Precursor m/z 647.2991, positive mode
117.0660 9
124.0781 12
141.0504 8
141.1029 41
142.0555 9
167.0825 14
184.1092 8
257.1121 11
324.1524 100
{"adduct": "[2M+H]+", "formula": "C16H19F2N3O2", "smiles": "c1cc(F)c(F)c(C(C)NC(=O)N2CC(NC(=O)C3CC3)C2)c1", "name": "3-cyclopropaneamido-N-[1-(2,3-difluorophenyl)ethyl]azetidine-1-carboxamide", "instrument": "Bruker timsTOF Pro 2", "collision_energy": "stepped 20/40/60 eV", "ccs": "238.1"}
